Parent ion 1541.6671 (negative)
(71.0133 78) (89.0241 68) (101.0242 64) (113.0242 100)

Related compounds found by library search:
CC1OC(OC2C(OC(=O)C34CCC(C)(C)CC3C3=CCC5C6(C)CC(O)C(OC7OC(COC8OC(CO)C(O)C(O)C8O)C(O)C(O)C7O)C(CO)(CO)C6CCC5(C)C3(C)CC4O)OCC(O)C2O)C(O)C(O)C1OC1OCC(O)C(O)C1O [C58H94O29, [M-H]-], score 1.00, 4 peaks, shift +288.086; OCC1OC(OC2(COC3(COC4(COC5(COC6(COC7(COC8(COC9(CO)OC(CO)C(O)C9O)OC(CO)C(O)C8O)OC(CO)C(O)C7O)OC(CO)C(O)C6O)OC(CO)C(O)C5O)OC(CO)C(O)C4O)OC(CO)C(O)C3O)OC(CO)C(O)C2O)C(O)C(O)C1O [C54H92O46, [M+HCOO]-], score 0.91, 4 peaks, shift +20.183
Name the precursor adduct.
[M-H]-
Which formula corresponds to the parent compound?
C70H110O37
Major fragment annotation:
113.0242 C5H5O3-; 89.0241 C3H5O3-; 71.0133 C3H3O2-
Substructure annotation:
carboxylic acid; ester; aldehyde; alcohol; glycoside
In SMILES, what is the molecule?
CC1OC(OC2C(C)OC(OC(=O)C34CCC(C)(C)CC3C3=CCC5C6(C)CCC(OC7OC(C(=O)O)C(O)C(OC8OCC(O)C(O)C8O)C7OC7OC(CO)C(O)C(O)C7O)C(C)(C=O)C6CCC5(C)C3(C)CC4O)C(OC3OC(CO)C(O)C(O)C3O)C2O)C(O)C(O)C1OC1OCC(O)C(O)C1O
Instrument:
Orbitrap ID-X
Collision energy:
NCE 45%
